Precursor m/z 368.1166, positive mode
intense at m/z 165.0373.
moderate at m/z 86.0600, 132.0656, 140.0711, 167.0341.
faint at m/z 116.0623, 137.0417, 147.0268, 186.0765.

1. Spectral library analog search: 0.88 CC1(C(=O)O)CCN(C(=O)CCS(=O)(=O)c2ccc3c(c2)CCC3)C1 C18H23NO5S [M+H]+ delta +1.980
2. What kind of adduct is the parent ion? [M+H]+
3. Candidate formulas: C17H21NO6S (+1.0 ppm), C12H22ClN5O4S (+3.3 ppm), C25H18ClN (-9.4 ppm); 107 CHNOPSFCl formulas within 10 ppm
4. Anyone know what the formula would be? C17H21NO6S
5. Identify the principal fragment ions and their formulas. 167.0341 C8H7O4+; 165.0373 C9H9OS+; 140.0711 C7H10NO2+; 132.0656 C5H10NO3+; 86.0600 C4H8NO+
6. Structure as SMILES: O=C(O)C1CN(C(=O)CCS(=O)(=O)c2ccc3c(c2)CCC3)CCO1
7. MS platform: Bruker timsTOF Pro 2
8. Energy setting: 40 eV
9. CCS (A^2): 186.6
